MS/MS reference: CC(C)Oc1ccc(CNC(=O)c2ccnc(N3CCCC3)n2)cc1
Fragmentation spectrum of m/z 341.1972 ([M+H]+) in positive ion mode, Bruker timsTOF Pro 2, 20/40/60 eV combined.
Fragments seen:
{"ions": [[77.0394, 9], [107.0500, 100], [148.0876, 7], [149.0959, 7], [150.1029, 5], [341.1995, 69]]}
CCS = 197.7
